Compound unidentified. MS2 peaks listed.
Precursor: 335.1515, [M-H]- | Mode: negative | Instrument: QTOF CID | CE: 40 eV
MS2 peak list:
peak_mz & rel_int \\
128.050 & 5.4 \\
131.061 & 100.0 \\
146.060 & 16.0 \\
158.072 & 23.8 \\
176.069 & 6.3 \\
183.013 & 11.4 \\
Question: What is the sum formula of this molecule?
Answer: C19H20N4O2
Question: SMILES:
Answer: c1(-n2cc(NC(=O)NC(CCO)c3ccccc3)cn2)ccccc1
